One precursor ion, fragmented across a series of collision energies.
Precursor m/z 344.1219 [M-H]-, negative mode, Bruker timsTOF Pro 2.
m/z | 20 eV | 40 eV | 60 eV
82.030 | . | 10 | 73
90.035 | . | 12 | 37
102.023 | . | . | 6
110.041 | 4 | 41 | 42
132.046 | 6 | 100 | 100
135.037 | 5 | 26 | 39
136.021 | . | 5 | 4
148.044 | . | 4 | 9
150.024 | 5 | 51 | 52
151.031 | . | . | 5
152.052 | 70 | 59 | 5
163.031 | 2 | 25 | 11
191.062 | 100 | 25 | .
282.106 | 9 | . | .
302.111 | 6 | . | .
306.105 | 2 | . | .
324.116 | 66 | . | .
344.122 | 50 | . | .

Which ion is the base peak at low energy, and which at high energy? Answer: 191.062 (C10H8FN2O-) and 132.046 (C8H6NO-), respectively.
Fragment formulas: 324.116 C18H15FN3O2-; 191.062 C10H8FN2O-; 163.031 C8H4FN2O-; 152.052 C8H7FNO-; 150.024 C7H3FN2O-; 135.037 C7H4FN2-; 132.046 C8H6NO-; 110.041 C6H5FN-. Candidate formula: C18H17F2N3O2. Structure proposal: CC(=O)Nc1ccc(F)c(C(=O)Nc2ccc(F)cc2NC2CC2)c1.
